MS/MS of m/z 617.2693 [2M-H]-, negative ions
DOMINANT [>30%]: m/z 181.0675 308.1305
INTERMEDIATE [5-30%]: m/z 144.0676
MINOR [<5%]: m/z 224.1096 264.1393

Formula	C16H20FNO4
Fragments	308.1305 C16H19FNO4-, 224.1096 C12H15FNO2-, 144.0676 C6H10NO3-
Smiles	C(=O)(C(C)Cc1cccc(F)c1)N1CCOC(CC(=O)O)C1
Instrument	Bruker timsTOF Pro 2
Collision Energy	40 eV
Ccs	236.6
